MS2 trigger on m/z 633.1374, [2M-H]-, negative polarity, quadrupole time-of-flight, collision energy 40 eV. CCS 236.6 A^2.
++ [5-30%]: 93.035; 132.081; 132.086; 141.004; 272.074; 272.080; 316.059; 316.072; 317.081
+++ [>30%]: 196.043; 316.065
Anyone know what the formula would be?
C16H15NO4S
Parent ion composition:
C32H29N2O8S2-
Exercise: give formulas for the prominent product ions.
316.065 C16H14NO4S-; 272.074 C15H14NO2S-; 196.043 C9H10NO2S-; 132.081 C9H10N-; 93.035 C6H5O-
Candidate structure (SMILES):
C=CCN(c1ccccc1)S(=O)(=O)c1cccc(C(=O)O)c1
